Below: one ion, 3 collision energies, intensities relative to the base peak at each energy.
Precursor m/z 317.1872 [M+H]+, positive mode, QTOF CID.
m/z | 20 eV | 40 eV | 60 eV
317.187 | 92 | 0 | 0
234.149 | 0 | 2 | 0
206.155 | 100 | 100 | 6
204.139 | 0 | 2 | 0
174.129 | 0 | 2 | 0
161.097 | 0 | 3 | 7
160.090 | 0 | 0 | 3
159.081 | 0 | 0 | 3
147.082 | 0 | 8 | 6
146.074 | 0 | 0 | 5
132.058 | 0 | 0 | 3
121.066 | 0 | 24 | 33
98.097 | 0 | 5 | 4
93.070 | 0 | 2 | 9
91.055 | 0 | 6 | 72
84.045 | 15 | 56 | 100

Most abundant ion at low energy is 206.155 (C13H20NO+); at high energy it is 84.045 (C4H6NO+).
- Give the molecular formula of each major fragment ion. 206.155 C13H20NO+, 121.066 C8H9O+, 91.055 C7H7+, 84.045 C4H6NO+
- MolecularFormula: C18H24N2O3
- Annotation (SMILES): COc1ccccc1CC1CCN(C(=O)C2CCC(=O)N2)CC1
